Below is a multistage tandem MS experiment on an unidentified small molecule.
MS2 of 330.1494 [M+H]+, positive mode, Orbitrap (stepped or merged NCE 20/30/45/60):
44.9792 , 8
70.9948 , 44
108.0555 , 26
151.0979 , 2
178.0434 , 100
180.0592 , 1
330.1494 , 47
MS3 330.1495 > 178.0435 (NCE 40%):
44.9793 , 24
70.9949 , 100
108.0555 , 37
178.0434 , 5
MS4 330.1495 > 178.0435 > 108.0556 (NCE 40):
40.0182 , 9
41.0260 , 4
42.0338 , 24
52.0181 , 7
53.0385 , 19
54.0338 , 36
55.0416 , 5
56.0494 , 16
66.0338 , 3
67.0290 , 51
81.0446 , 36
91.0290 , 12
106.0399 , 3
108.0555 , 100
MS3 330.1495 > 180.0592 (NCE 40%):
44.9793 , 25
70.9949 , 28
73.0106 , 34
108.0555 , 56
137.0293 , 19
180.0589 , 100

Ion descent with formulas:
C15H20N7S+ -(C7H12N4)-> C8H8N3S+ -(C3H2S)-> C5H6N3+
C15H20N7S+ -(C7H10N4)-> C8H10N3S+
Composition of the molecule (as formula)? C15H19N7S
What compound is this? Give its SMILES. Cn1ccc(-c2nc(CN3CCC(c4ncn[nH]4)CC3)cs2)n1
